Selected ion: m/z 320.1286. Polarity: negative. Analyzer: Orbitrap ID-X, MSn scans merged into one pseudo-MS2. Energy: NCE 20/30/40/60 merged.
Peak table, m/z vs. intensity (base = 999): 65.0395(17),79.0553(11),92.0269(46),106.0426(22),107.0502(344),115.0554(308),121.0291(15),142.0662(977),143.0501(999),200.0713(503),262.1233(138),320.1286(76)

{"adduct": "[M-H]-", "candidate_formulas": "C12H23N3O5S (+0.1 ppm), C20H19NO3 (-1.9 ppm), C15H28ClNS2 (+2.2 ppm), C11H21FN5O3P (-2.3 ppm), C14H25Cl2N3O (-5.0 ppm); 22 CHNOPSFCl formulas within 5 ppm", "formula": "C20H19NO3", "fragments": "200.0713 C12H10NO2-; 143.0501 C10H7O-; 142.0662 C10H8N-", "smiles": "O=C(COc1ccc2ccccc2c1)NCCc1cccc(O)c1"}
